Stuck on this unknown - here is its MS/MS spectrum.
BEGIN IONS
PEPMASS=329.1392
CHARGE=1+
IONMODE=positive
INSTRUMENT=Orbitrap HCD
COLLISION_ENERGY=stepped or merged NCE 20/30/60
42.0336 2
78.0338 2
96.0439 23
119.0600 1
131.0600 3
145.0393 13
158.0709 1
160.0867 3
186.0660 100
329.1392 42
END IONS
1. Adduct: [M+H]+
2. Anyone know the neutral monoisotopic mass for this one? 328.1324
3. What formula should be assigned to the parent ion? C20H17N4O+
4. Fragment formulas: 186.0660 C10H8N3O+; 160.0867 C9H10N3+
5. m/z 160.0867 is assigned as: C9H10N3+
6. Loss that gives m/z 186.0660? C10H9N
7. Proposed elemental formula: C20H16N4O
8. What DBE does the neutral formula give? 15
9. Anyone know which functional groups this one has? amide; benzene ring; pyridine; pyrazole
10. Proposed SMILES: Cc1c(C(=O)Nc2ccc3ccccc3c2)cnn1-c1ccccn1
